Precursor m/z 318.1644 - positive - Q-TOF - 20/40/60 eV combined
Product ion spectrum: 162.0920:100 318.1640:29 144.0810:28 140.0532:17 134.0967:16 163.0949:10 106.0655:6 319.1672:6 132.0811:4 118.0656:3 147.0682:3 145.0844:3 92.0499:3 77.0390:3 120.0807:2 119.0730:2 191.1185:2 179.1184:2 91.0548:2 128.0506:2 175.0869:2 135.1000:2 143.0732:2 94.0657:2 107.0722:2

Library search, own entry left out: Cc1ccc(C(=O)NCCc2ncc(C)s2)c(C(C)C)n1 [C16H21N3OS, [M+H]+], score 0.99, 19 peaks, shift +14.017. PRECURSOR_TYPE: [M+H]+. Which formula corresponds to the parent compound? C17H23N3OS. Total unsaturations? 8. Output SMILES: CCc1cnc(CCNC(=O)c2ccc(C)nc2C(C)C)s1.
